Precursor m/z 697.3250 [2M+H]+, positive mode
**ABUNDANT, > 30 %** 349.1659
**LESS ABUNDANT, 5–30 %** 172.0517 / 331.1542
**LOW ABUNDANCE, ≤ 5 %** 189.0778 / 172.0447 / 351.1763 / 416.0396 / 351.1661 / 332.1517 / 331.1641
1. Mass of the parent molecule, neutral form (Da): 348.1586
2. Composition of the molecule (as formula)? C20H20N4O2
3. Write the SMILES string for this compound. O=C(c1cccc(-n2cncn2)c1)N1CCC(CO)(c2ccccc2)C1
4. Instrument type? Bruker timsTOF Pro 2
5. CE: 40 eV
6. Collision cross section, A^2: 264.8
